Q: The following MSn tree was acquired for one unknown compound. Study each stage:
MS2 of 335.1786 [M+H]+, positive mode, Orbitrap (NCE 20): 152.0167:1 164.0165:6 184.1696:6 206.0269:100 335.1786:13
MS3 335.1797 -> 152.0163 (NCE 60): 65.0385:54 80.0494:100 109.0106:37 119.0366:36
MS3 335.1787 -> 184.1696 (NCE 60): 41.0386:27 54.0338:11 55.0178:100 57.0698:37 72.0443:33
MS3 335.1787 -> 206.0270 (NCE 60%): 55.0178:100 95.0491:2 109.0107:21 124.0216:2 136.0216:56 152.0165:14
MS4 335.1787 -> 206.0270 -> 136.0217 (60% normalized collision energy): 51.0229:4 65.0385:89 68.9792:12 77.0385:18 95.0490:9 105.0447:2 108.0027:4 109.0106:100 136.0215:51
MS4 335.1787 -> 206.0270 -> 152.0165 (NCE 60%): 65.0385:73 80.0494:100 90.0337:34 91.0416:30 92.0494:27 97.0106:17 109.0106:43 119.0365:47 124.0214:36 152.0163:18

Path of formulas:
C18H27N2O2S+ -(C11H21NO)-> C7H6NOS+
C18H27N2O2S+ -(C7H5NOS)-> C11H22NO+
C18H27N2O2S+ -(C8H19N)-> C10H8NO2S+ -(C3H2O2)-> C7H6NS+
C18H27N2O2S+ -(C8H19N)-> C10H8NO2S+ -(C3H2O)-> C7H6NOS+
1. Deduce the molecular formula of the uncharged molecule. C18H26N2O2S
2. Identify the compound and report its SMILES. CCCCN(CCCC)C(=O)CCn1c(=O)sc2ccccc21
